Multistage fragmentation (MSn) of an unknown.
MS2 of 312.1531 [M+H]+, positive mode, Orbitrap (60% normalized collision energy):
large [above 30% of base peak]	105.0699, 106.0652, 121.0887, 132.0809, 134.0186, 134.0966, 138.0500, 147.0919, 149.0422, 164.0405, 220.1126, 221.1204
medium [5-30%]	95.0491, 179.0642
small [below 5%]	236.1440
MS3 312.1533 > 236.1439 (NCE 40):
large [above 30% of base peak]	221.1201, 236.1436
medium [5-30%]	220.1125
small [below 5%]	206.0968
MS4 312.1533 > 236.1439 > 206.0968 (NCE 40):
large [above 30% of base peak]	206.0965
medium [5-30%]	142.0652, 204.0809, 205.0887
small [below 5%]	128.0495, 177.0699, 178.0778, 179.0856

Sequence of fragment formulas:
C18H22N3S+ -(CH4N2S)-> C17H18N+ -(C2H6)-> C15H12N+
Which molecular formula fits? C18H21N3S. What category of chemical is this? Benzene and substituted derivatives / Xylenes. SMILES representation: c1(C)cc(N2NC(CC)(c3ccccc3)NC2=S)ccc1C.
